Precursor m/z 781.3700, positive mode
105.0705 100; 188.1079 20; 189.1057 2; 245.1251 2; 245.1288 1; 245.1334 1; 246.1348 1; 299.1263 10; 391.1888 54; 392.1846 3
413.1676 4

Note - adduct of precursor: [2M+H]+
Empirical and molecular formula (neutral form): C21H22N6O2
What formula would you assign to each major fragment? 391.1888 C21H23N6O2+; 188.1079 C12H14NO+; 105.0705 C8H9+
Give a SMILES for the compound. Cc1ccc(CN2C(=O)CCC2C(=O)NCc2nnnn2-c2ccccc2)cc1
Instrument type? Bruker timsTOF Pro 2
Which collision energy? 40 eV
Collision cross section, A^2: 281.4
